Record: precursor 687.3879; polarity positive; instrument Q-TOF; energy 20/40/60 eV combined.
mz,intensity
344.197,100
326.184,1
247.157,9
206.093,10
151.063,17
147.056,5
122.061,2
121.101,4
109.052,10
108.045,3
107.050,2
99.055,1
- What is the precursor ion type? [2M+H]+
- If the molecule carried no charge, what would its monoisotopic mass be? 343.1896
- What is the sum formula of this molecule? C19H25N3O3
- Major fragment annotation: 344.197 C19H26N3O3+, 206.093 C10H12N3O2+, 147.056 C8H7N2O+, 121.101 C9H13+, 108.045 C6H6NO+
- Molecular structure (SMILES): C(CC(=O)Nc1ccc(OCc2nnc(C)o2)cc1)C1CCCCC1
